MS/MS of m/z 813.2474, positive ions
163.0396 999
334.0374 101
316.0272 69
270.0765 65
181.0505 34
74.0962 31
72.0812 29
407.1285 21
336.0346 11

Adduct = [2M+H]+
Formula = C19H22N2O6S
Fragments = 316.0272 C15H10NO5S+, 270.0765 C15H12NO4+, 163.0396 C9H7O3+, 74.0962 C4H12N+
Smiles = CCN(CC)S(=O)(=O)c1ccc(O)c(NC(=O)c2cccc3c2OCCO3)c1
Name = N-[5-(diethylsulfamoyl)-2-hydroxyphenyl]-2,3-dihydro-1,4-benzodioxine-5-carboxamide
Instrument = Bruker timsTOF Pro 2
Collision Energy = 60 eV
Ccs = 273.8
